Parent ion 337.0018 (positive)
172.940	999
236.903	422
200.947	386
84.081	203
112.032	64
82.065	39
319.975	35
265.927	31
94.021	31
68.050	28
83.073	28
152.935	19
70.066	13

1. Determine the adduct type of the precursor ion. [M+H]+
2. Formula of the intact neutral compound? C11H14BrFN2O2S
3. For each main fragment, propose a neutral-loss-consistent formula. 319.975 C11H12BrFNO2S+, 265.927 C10H5BrNOS+, 236.903 C6H3BrFO2S+, 172.940 C6H3BrF+, 94.021 C6H3F+, 84.081 C5H10N+, 82.065 C5H8N+
4. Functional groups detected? primary amine; sulfonamide; benzene ring; pyrrolidine; aryl fluoride; aryl bromide
5. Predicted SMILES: NCC1CCCN1S(=O)(=O)c1cc(F)ccc1Br
6. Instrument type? Bruker timsTOF Pro 2
7. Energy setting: 40 eV
8. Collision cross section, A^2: 161.8
